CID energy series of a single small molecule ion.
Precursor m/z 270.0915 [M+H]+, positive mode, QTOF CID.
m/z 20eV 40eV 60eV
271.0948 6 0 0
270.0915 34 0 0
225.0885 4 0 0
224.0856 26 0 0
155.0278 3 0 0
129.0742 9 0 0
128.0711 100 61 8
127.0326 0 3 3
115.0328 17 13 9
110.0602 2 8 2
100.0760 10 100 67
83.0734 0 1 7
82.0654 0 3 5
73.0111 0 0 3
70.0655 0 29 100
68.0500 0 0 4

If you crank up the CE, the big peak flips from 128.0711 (C6H10NO2+) to 70.0655 (C4H8N+).
1. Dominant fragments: 224.0856 C10H14N3OS+, 128.0711 C6H10NO2+, 115.0328 C4H7N2S+, 100.0760 C5H10NO+, 70.0655 C4H8N+
2. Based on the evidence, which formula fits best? C11H15N3O3S
3. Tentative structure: C1CCN(CC(=O)Nc2nc(C)cs2)C1C(=O)O
